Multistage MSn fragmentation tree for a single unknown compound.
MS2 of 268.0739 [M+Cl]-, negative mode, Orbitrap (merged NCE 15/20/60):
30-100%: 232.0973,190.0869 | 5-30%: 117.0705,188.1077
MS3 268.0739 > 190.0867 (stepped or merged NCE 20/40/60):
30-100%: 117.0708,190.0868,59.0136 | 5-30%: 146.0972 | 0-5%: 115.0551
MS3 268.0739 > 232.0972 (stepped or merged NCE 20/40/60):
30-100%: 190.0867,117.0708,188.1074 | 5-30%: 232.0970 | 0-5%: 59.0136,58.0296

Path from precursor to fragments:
C13H15ClNO3- -(C2H3ClO)-> C11H12NO2-
C13H15ClNO3- -(ClH)-> C13H14NO3-
{"formula": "C13H15NO3", "class": "Organoheterocyclic compounds > Tetrahydroisoquinolines", "smiles": "CC(=O)N1CCc2ccccc2C1CC(=O)O"}
